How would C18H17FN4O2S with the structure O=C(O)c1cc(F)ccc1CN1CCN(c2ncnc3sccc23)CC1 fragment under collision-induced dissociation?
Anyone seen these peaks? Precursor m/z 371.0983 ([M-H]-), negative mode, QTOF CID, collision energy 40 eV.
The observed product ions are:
# Intense, > 30 %
95.0308 [C6H4F-]	135.0015 [C6H3N2S-]	149.0180 [C7H5N2S-]	150.0134 [C6H4N3S-]	150.0721 [C9H9FN-]	176.0284 [C8H6N3S-]	327.1073 [C17H16FN4S-]
# Moderate, 5–30 %
134.0445	135.0057	258.0489	258.0555
# Faint, ≤ 5 %
107.9918	134.0394	147.9967 [C6H2N3S-]	148.0579 [C9H7FN-]	177.0447	178.0415	190.0399	190.0433	191.0441
